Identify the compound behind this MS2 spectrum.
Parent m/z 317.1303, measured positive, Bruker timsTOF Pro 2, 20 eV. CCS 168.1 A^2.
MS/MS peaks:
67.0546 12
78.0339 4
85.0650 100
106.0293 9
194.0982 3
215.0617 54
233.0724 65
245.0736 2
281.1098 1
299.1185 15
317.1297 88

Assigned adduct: [M+H]+. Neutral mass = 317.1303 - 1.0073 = 316.1230 Da.
Formula: C17H17FN2O3, +2.2 ppm, RDBE 10 (one of 53 candidates at 10 ppm).
Consistent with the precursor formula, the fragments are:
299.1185 C17H16FN2O2+, loss of water (H2O)
233.0724 C12H10FN2O2+, loss of C5H8O
215.0617 C12H8FN2O+, loss of C5H10O2
194.0982 C11H13FNO+, loss of C6H5NO2
85.0650 C5H9O+, loss of C12H9FN2O2
78.0339 C5H4N+, loss of C12H14FNO3
67.0546 C5H7+, loss of C12H11FN2O3
Substructures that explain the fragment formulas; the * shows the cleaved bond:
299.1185 *CCCC(*)COc1ccc(F)cc1NC(=O)c1ccccn1
233.0724 *Oc1ccc(F)cc1NC(=O)c1ccccn1
215.0617 *c1ccc(F)cc1NC(=O)c1ccccn1
85.0650 *CC1CCCO1
Everything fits N-{5-fluoro-2-[(oxolan-2-yl)methoxy]phenyl}pyridine-2-carboxamide, C17H17FN2O3, SMILES O=C(Nc1cc(F)ccc1OCC1CCCO1)c1ccccn1.
